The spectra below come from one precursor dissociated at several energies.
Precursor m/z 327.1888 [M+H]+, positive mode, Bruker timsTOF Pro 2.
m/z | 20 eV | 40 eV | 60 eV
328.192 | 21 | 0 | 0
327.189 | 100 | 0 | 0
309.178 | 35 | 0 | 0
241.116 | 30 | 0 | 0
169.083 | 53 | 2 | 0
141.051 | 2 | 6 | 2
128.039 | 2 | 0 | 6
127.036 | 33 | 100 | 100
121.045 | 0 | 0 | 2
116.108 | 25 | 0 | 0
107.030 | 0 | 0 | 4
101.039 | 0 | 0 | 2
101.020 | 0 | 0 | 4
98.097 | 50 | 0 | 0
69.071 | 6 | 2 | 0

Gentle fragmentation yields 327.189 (C17H25F2N2O2+) as the main ion, while stronger fragmentation makes 127.036 (C7H5F2+) the main ion.
Formula	C17H24F2N2O2
Smiles	CC(C)C(NC(=O)N1CC(C(C)(C)O)C1)c1ccc(F)cc1F
